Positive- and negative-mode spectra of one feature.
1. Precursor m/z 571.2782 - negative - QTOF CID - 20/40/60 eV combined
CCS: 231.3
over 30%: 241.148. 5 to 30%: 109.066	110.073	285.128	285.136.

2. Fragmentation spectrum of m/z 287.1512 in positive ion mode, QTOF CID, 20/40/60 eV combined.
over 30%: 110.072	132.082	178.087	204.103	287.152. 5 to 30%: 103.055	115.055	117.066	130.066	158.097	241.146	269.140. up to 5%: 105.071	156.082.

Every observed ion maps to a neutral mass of 286.1427 from 571.2782 as [2M-H]-; 286.1439 from 287.1512 as [M+H]+.
Assigned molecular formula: C15H18N4O2
Which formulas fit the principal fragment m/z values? from the [M+H]+ precursor, 204.103 C12H14NO2+, 178.087 C10H12NO2+, 132.082 C9H10N+, 130.066 C9H8N+, 110.072 C5H8N3+
Compound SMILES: Cc1n[nH]c(C(C)N2Cc3ccccc3C(C(=O)O)C2)n1
